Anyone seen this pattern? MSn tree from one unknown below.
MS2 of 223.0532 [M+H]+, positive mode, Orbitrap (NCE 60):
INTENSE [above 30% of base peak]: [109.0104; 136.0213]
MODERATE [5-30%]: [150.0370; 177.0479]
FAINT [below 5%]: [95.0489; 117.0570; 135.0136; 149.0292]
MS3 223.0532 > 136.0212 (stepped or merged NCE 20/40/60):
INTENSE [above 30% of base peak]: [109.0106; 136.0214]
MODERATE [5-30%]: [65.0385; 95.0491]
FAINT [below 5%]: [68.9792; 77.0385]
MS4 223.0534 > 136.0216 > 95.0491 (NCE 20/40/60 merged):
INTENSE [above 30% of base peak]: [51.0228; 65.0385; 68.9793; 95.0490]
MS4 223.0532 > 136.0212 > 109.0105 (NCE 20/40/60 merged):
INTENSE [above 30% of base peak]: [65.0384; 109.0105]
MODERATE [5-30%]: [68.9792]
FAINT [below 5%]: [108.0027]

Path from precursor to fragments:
C10H11N2O2S+ -(C3H5NO2)-> C7H6NS+ -(CHN)-> C6H5S+
Candidate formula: C10H10N2O2S. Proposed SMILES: c1ccc2nc(N(C)CC(=O)O)sc2c1.
